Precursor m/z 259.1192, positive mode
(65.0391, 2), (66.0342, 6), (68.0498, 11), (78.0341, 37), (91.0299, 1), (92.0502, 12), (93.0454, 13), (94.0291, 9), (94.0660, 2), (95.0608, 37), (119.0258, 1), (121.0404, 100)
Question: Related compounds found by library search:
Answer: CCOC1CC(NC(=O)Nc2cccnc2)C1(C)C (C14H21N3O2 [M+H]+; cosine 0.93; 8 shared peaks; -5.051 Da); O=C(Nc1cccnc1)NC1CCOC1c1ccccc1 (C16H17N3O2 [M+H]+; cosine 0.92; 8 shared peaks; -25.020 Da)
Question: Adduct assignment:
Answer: [M+H]+
Question: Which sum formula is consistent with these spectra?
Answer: C13H14N4O2
Question: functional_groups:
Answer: methoxy; urea; pyridine
Question: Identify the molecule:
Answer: 3-[(2-methoxypyridin-3-yl)methyl]-1-(pyridin-3-yl)urea
Question: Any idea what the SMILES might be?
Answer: COc1ncccc1CNC(=O)Nc1cccnc1
Question: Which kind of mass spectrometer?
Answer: Bruker timsTOF Pro 2
Question: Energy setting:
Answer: 60 eV
Question: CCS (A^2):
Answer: 162.9
